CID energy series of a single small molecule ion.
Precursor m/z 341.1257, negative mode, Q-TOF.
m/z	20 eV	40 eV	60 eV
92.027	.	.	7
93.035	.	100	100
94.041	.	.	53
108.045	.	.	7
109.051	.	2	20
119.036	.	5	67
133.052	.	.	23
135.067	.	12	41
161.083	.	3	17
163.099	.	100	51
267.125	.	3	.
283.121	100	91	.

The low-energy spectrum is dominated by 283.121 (C15H15N4O2-), the high-energy spectrum by 93.035 (C6H5O-).
So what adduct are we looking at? [M-H]-
Major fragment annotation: 283.121 C15H15N4O2-, 163.099 C8H11N4-, 135.067 C6H7N4-, 133.052 C6H5N4-, 119.036 C5H3N4-, 109.051 C4H5N4-, 94.041 C4H4N3-, 93.035 C6H5O-
Formula: C17H18N4O4
Predicted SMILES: O=C(O)COc1ccc(C(=O)Nc2cncnc2N2CCCC2)cc1
